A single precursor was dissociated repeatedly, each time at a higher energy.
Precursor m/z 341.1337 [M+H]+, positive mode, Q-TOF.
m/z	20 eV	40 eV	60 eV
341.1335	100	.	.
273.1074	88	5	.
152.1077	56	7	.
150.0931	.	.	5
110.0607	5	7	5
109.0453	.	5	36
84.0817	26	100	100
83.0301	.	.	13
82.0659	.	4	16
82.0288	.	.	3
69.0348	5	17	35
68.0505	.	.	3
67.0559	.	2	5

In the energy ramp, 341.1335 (C16H22FN2O3S+) starts as the base peak and 84.0817 (C5H10N+) ends as it.
Major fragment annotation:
273.1074 C12H18FN2O2S+; 109.0453 C7H6F+; 84.0817 C5H10N+; 82.0659 C5H8N+; 69.0348 C4H5O+
Neutral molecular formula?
C16H21FN2O3S
Predicted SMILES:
Cc1cc(F)cc(S(=O)(=O)NC2CCN(C(=O)C3CC3)CC2)c1
Name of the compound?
N-(1-cyclopropanecarbonylpiperidin-4-yl)-3-fluoro-5-methylbenzene-1-sulfonamide
